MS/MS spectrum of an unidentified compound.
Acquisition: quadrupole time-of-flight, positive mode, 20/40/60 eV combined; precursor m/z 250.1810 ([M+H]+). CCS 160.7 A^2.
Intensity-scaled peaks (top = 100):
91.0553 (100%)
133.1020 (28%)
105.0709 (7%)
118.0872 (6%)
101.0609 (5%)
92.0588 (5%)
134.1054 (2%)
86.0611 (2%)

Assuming [M+H]+, what neutral mass results? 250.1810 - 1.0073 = 249.1737 Da.
Candidates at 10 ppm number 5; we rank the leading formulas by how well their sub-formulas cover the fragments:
C15H23NO2 +3.4 ppm, 96%
C8H20FN7O +9.6 ppm, 24%
C12H24FNO3 -1.2 ppm, 8%
C8H23N7S +0.6 ppm, 0%
Note: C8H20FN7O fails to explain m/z 101.0609, but C15H23NO2 accounts for it as C5H9O2+.
C15H23NO2 is favoured by the fragmentation data (+3.4 ppm; RDBE 5).
Product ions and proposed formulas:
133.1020 C10H13+, loss of C5H11NO2
118.0872 C5H12NO2+, loss of C10H12
101.0609 C5H9O2+, loss of C10H15N
91.0553 C7H7+, loss of C8H17NO2; benzyl/tropylium
Cleavage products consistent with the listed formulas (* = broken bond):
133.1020 *C(c1ccccc1)C(C)C
118.0872 *NC(=O)CC(C)OC
101.0609 *C(=O)CC(C)OC
91.0553 *C(*)c1ccccc1
Output: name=3-methoxy-N-(2-methyl-1-phenylpropyl)butanamide; formula=C15H23NO2; smiles=COC(C)CC(=O)NC(c1ccccc1)C(C)C
